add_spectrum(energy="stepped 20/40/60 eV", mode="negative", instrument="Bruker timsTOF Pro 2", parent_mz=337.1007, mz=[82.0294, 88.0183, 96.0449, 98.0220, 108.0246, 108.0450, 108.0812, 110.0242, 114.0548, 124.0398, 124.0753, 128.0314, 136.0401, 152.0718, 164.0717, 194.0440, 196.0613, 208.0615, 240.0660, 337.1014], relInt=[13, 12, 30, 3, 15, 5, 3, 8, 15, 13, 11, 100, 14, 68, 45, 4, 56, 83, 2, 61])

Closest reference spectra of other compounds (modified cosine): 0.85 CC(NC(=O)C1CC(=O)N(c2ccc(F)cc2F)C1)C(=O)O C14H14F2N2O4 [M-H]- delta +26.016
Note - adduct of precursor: [M-H]-
What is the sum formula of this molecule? C16H16F2N2O4
Which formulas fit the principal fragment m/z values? 208.0615 C10H10NO4-, 152.0718 C8H10NO2-, 128.0314 C6H4F2N-
What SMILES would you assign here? OC(=O)C1(NC(=O)C2CC(=O)N(c3cc(F)cc(F)c3)C2)CCC1
What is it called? 1-[1-(3,5-difluorophenyl)-5-oxopyrrolidine-3-amido]cyclobutane-1-carboxylic acid
